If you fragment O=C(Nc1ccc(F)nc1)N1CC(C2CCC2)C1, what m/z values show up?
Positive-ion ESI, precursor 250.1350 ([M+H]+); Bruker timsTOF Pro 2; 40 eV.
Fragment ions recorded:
STRONG, 30-100%: 139.0309 [C6H4FN2O+]
MEDIUM, 5-30%: 119.0247 [C6H3N2O+]
WEAK, 0-5%: 91.0293 [C5H3N2+]
